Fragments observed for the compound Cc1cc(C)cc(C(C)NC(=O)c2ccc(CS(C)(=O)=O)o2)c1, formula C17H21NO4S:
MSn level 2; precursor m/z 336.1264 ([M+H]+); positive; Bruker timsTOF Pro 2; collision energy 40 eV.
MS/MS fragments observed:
+++, > 30 %:
133.1022 [C10H13+]
++, 5–30 %:
105.0706 [C8H9+] / 124.0403 [C6H6NO2+] / 131.0865 [C10H11+]
+, ≤ 5 %:
91.0547 [C7H7+] / 96.0451 [C5H6NO+] / 115.0549 [C9H7+] / 117.0708 [C9H9+] / 118.0781 [C9H10+]
